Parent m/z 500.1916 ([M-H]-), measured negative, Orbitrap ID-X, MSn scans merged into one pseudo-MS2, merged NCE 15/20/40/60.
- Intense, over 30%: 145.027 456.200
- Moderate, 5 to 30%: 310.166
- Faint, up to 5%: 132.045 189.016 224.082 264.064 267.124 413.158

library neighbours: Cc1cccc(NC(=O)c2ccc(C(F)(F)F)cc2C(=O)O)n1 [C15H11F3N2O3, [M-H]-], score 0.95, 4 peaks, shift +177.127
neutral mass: 501.1988
candidate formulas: C25H26F3N5O3 (+0.2 ppm), C17H28ClF4N9O2 (-0.4 ppm), C22H32F5NO4S (+3.3 ppm); 138 CHNOPSFCl formulas within 5 ppm
formula: C25H26F3N5O3
class: Benzene and substituted derivatives / Anilides
smiles: CN(C)c1nc(Cc2ccc(NC(=O)c3ccc(C(F)(F)F)cc3)cc2)nc(N(C)C)c1CC(=O)O
